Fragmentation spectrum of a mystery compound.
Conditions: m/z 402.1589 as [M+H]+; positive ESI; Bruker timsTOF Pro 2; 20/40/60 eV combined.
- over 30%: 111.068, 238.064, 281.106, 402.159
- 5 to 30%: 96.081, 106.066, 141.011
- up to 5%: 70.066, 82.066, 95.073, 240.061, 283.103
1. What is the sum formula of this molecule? C21H24ClN3O3
2. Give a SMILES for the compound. O=C(CN1CCC(NC(=O)COc2ccc(Cl)cc2)CC1)Nc1ccccc1
